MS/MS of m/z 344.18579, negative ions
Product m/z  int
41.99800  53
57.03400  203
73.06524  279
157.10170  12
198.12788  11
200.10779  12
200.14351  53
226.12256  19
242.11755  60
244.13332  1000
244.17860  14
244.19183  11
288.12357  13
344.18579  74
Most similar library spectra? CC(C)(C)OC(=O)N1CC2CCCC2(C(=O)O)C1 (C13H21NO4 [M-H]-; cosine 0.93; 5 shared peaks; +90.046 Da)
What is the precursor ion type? [M-H]-
Write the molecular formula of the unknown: C20H27NO4
Proposed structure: C12(CCN(C(=O)OC(C)(C)C)CC1)CC(CC(=O)O)c1ccccc12
Instrument: Orbitrap ID-X
Energy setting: 45% (normalized)
